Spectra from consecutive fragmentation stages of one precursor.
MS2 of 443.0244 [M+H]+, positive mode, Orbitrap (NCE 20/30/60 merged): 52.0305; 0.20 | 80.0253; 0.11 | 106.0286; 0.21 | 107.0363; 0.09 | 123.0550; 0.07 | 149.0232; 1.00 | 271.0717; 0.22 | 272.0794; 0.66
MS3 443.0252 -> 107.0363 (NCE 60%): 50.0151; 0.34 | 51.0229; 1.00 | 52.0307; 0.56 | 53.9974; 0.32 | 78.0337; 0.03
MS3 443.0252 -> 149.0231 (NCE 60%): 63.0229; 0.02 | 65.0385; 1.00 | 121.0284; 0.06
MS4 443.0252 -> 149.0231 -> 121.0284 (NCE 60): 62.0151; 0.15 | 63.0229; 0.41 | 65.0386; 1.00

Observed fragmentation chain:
C20H16BrN2O5+ -(C14H11BrNO4)-> C6H5NO+
C20H16BrN2O5+ -(C12H11BrN2O2)-> C8H5O3+ -(CO)-> C7H5O2+
{"formula": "C20H15BrN2O5", "smiles": "c1cc(OCc2ccc(C=NNC(=O)c3ccc4c(c3)OCO4)o2)ccc1Br"}
